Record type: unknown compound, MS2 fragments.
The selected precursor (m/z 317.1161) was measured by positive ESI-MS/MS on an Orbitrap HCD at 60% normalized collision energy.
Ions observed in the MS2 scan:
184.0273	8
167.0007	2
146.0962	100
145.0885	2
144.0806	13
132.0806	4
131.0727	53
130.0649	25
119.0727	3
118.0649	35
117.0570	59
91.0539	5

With [M+H]+ as the ion type, we get M = 317.1161 - 1.0073 = 316.1088.
30 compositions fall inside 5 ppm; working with C16H17ClN4O (-0.8 ppm; RDBE 10).
Subformula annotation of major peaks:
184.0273 C7H7ClN3O+, loss of C9H11N
146.0962 C10H12N+, loss of C6H6ClN3O
144.0806 C10H10N+, loss of C6H8ClN3O
131.0727 C9H9N+, loss of C7H9ClN3O
130.0649 C9H8N+, loss of C7H10ClN3O
118.0649 C8H8N+, loss of C8H10ClN3O
117.0570 C8H7N+, loss of C8H11ClN3O
What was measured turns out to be NC(=O)c1cnc(N2CCC(c3ccccn3)CC2)c(Cl)c1, i.e. C16H17ClN4O.
